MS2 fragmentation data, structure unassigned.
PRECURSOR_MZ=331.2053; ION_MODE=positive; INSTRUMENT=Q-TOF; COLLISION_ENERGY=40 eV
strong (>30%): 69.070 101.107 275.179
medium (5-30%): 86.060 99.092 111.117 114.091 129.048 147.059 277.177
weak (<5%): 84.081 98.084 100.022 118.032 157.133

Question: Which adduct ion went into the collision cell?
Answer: [M+H]+
Question: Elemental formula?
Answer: C16H30N2O3S
Question: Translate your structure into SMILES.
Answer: CCC(=O)N1CCCN(S(=O)(=O)CC2CCCC(C)C2)CC1
